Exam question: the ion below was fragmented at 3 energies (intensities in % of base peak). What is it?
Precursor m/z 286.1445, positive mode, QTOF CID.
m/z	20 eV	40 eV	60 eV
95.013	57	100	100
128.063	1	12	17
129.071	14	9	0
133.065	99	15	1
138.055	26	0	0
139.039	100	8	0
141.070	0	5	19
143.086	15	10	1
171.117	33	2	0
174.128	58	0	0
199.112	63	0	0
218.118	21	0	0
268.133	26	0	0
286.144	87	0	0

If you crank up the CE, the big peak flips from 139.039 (C7H7O3+) to 95.013 (C5H3O2+).
ADDUCT: [M+H]+
FRAGMENTS: 268.133 C17H18NO2+, 218.118 C13H16NO2+, 174.128 C12H16N+, 143.086 C11H11+, 141.070 C11H9+, 139.039 C7H7O3+, 138.055 C7H8NO2+, 133.065 C9H9O+
FORMULA: C17H19NO3
SMILES: CCc1ccc(C2CN(C(=O)c3ccco3)CCO2)cc1
